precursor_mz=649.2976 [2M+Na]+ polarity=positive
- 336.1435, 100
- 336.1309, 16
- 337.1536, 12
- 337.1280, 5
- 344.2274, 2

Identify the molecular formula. C16H19N5O2
Precursor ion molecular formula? C32H38N10NaO4+
Which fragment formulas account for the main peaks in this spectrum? 336.1435 C16H19N5NaO2+
MS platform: Bruker timsTOF Pro 2
Collision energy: 20 eV
CCS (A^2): 247.6
